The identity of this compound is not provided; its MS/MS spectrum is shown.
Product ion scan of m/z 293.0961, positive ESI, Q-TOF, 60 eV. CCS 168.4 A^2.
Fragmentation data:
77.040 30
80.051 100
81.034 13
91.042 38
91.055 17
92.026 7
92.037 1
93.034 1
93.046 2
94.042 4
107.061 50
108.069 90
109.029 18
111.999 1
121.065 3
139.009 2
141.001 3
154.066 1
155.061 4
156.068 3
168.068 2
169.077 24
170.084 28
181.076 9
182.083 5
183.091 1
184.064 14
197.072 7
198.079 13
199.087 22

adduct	[M+H]+
diagnostic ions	77.040 = phenyl
formula	C14H16N2O3S
rdbe	8
smiles	CCOc1ccc(S(=O)(=O)Nc2ncccc2C)cc1
